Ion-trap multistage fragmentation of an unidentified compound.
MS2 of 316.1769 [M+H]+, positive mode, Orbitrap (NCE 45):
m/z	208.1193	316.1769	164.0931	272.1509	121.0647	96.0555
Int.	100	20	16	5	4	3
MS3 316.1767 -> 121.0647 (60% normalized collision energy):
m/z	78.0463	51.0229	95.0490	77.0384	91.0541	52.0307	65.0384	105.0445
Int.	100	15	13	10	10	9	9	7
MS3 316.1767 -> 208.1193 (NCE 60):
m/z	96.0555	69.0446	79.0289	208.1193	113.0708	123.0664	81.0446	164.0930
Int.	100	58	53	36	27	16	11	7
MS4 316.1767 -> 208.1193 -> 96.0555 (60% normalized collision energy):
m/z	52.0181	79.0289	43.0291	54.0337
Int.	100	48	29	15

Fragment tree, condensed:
C16H22N5O2+ -(C8H13N5O)-> C8H9O+
C16H22N5O2+ -(C7H8O)-> C9H14N5O+
{"formula": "C16H21N5O2", "smiles": "COc1ccc(Cc2c(N)nc(N3CCOCC3)nc2N)cc1"}
